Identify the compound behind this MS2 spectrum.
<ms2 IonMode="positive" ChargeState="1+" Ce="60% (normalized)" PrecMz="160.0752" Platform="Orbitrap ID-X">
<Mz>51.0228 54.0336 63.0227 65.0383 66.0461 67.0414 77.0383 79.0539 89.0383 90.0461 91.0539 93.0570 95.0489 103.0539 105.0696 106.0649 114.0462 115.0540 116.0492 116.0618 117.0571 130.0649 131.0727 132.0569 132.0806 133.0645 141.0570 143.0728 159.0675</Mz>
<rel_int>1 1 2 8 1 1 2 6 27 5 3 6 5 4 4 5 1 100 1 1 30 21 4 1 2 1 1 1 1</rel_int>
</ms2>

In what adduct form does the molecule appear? [M+H]+. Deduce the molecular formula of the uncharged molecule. C10H9NO. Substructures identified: aniline nitrogen; benzene ring; furan. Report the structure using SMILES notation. Nc1cccc(-c2ccco2)c1. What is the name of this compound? 3-(furan-2-yl)aniline.
